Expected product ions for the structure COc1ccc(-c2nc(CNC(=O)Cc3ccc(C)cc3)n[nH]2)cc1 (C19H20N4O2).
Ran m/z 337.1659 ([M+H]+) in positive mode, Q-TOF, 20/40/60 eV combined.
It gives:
Intense, >30% at m/z 188.0827 [C10H10N3O+], 134.0605 [C8H8NO+], 205.1092 [C10H13N4O+], 337.1666 [C19H21N4O2+], 105.0703 [C8H9+].
Faint, <5% at m/z 77.0389 [C6H5+], 319.1559 [C19H19N4O+], 160.0760 [C10H10NO+], 79.0547 [C6H7+], 103.0551 [C8H7+], 119.0369 [C5H3N4+], 133.0654 [C9H9O+].
